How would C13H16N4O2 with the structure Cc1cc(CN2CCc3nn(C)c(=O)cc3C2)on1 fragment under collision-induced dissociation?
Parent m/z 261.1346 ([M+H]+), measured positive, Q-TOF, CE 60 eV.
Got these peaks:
major, >30%: [80.051 [C5H6N+], 93.053, 94.066, 121.077 [C7H9N2+], 122.073 [C6H8N3+], 123.092 [C7H11N2+], 137.072 [C7H9N2O+], 148.054, 149.072 [C8H9N2O+], 150.069 [C7H8N3O+], 163.075, 164.083 [C8H10N3O+]]
